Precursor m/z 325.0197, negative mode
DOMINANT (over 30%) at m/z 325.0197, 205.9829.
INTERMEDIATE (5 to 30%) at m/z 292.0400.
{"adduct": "[M-H]-", "candidate_formulas": "C11H12F2O7S (-0.6 ppm), C15H7FN4O2S (-1.2 ppm), C9H7ClN8O4 (-2.8 ppm), C17H11ClN2OS (-3.3 ppm), C9H13Cl2FN6S (-4.2 ppm); 53 CHNOPSFCl formulas within 5 ppm", "formula": "C17H11ClN2OS", "smiles": "O=c1nc(Cc2csc3ccc(Cl)cc23)[nH]c2ccccc12", "instrument": "Orbitrap ID-X", "collision_energy": "NCE 60%"}
